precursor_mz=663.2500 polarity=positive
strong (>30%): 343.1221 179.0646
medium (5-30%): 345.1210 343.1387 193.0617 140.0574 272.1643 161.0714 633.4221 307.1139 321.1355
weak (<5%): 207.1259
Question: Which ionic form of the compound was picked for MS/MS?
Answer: [2M+Na]+
Question: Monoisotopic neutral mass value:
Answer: 320.1307
Question: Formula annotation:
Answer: C15H20N4O2S
Question: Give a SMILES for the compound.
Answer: COc1ncc(C)cc1NC(=O)NC(C)(C)c1nc(C)cs1
Question: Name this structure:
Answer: 1-(2-methoxy-5-methylpyridin-3-yl)-3-[2-(4-methyl-1,3-thiazol-2-yl)propan-2-yl]urea
Question: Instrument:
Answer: Bruker timsTOF Pro 2
Question: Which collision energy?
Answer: stepped 20/40/60 eV
Question: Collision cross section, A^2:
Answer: 244.8
